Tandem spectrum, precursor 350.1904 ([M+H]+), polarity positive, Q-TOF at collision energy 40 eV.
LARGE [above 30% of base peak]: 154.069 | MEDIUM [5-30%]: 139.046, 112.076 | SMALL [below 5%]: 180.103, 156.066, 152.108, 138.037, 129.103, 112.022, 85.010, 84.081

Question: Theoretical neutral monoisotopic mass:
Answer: 349.1824
Question: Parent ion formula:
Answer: C18H28N3O2S+
Question: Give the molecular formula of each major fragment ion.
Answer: 154.069 C8H12NS+, 139.046 C7H9NS+, 129.103 C6H13N2O+, 112.076 C6H10NO+
Question: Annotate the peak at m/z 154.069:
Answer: C8H12NS+
Question: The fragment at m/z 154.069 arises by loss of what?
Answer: C10H16N2O2
Question: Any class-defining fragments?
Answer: 84.081 = tetrahydropyridinium (piperidine type)
Question: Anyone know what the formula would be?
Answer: C18H27N3O2S
Question: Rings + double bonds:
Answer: 7
Question: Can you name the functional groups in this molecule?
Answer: amide, piperidine, thiazole
Question: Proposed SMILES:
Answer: CC(C)c1nc(C(C)NC(=O)C2CCN(C(=O)C3CC3)CC2)cs1
